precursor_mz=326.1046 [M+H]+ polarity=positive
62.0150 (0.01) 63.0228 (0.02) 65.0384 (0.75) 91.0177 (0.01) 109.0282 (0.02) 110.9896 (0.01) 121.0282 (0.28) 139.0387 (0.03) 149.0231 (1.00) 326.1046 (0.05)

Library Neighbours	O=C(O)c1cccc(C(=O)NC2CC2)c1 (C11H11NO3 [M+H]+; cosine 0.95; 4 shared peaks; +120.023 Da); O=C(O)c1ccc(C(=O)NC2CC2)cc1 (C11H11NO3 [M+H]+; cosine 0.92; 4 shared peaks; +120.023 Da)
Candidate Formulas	C16H12FN5O2 (-0.6 ppm), C7H18ClF2N5O5 (+2.7 ppm), C15H19NO5S (-3.3 ppm), C11H12F5N5O (+3.5 ppm), C11H20F5NS2 (+4.9 ppm); 30 CHNOPSFCl formulas within 5 ppm
Formula	C15H19NO5S
Precursor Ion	C15H20NO5S+
Fragments	149.0231 C8H5O3+; 121.0282 C7H5O2+; 65.0384 C5H5+
Smiles	CC(C)CS(=O)(=O)C1CN(C(=O)c2ccc3c(c2)OCO3)C1
Instrument	Orbitrap ID-X, MSn scans merged into one pseudo-MS2
Collision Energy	merged NCE 20/30/40/60
